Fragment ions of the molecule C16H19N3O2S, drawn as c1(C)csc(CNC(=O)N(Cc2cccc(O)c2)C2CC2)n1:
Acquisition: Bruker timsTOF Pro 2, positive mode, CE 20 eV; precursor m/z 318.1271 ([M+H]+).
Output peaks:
Peak m/z | RA [%] | ion
107.0492 | 38 | C7H7O+
112.0216 | 24 | C5H6NS+
155.0275 | 100 | C6H7N2OS+
164.1072 | 83 | C10H14NO+
318.1281 | 9 | C16H20N3O2S+
CCS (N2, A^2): 173.2
